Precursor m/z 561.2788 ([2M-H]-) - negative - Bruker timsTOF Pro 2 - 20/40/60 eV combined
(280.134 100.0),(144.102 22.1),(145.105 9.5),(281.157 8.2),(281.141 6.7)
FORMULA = C15H20FNO3
RDBE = 6
GROUPS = carboxylic acid, amide, benzene ring, aryl fluoride
SMILES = CCC(CC)(CNC(=O)Cc1ccccc1F)C(=O)O
